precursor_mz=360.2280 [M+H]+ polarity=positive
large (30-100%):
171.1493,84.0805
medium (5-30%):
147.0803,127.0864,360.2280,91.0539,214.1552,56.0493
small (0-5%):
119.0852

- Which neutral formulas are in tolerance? C20H29N3O3 (-0.5 ppm), C10H27F2N9O3 (+0.6 ppm), C11H31FN7O3P (-0.8 ppm), C14H30N7O2P (+2.4 ppm), C15H32F3N3OS (-3.0 ppm); 15 CHNOPSFCl formulas within 5 ppm
- From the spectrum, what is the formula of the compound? C20H29N3O3
- Indicative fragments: 91.0539 = benzyl/tropylium
- Propose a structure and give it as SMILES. COc1cccc2c1CCC2NC(=O)N1CCCC1CN1CCOCC1
- Instrument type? Orbitrap ID-X
- Collision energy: NCE 20/30/60 merged
